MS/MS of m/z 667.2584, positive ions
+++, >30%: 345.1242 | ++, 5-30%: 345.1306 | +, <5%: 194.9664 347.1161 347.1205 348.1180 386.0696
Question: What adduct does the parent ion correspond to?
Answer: [2M+Na]+
Question: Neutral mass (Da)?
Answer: 322.1351
Question: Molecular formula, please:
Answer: C16H22N2O3S
Question: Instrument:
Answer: Bruker timsTOF Pro 2
Question: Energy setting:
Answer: 40 eV
Question: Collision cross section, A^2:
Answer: 244.9
